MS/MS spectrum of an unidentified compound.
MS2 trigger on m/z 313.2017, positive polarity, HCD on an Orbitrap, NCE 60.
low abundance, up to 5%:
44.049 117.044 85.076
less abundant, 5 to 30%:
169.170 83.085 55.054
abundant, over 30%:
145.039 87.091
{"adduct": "[M+H]+", "formula": "C18H24N4O", "name": "1-CYCLOHEXYL-4-{1H-PYRROLO[2,3-B]PYRIDINE-3-CARBONYL}PIPERAZINE", "smiles": "O=C(c1c[nH]c2ncccc12)N1CCN(C2CCCCC2)CC1"}
